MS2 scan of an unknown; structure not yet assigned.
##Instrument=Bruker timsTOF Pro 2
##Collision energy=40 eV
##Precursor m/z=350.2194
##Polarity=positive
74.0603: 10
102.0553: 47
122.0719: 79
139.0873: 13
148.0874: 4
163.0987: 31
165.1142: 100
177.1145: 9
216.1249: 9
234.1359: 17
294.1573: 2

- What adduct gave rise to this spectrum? [M+H]+
- Chemical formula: C17H27N5O3
- Report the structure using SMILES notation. COC(=O)CN(CC(=O)N1CCN(c2ncccn2)CC1)C(C)(C)C
- Identify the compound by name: methyl 2-[tert-butyl({2-oxo-2-[4-(pyrimidin-2-yl)piperazin-1-yl]ethyl})amino]acetate
